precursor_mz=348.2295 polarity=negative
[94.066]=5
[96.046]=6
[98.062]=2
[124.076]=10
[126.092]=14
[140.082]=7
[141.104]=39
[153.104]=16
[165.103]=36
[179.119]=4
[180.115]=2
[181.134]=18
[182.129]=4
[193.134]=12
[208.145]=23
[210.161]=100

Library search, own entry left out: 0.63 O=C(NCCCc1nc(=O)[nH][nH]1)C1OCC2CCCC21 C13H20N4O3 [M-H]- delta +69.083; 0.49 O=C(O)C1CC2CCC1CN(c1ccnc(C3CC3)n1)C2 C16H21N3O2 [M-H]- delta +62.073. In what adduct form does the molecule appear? [M-H]-. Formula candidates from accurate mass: C19H31N3O3 (+0.7 ppm), C14H32ClN7O (+3.1 ppm), C16H35N3O3S (-9.0 ppm); 17 CHNOPSFCl formulas within 10 ppm. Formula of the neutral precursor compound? C19H31N3O3. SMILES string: C1CN(C(=O)CC2CCC2)CC1NC(=O)C(CC1CCC1)NC(C)=O. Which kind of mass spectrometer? Bruker timsTOF Pro 2. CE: 60 eV. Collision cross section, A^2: 196.2.
